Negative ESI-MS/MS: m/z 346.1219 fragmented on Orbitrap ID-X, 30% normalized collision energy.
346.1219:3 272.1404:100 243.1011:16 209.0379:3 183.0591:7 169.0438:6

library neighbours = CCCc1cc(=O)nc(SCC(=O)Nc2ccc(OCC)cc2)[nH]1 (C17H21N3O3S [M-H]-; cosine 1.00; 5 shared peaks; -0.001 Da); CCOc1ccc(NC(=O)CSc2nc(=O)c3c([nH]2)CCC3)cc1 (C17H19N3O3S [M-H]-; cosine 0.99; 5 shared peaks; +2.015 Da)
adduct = [M-H]-
formula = C17H21N3O3S
smiles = CC(=O)c1cccc(S(=O)(=O)N2CCCC(c3ccn(C)n3)C2)c1
